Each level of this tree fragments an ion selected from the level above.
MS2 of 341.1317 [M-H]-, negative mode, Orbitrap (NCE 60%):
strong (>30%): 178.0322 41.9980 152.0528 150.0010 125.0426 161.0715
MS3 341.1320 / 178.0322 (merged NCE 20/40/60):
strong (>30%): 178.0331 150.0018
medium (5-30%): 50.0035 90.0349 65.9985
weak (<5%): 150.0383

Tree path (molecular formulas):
C19H21N2O2S-, minus C10H13NO gives C9H8NOS-
- Which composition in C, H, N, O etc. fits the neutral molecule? C19H22N2O2S
- Molecular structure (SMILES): C1CCc2c(sc(NC(=O)C(CC)c3ccccc3)c2C(N)=O)C1
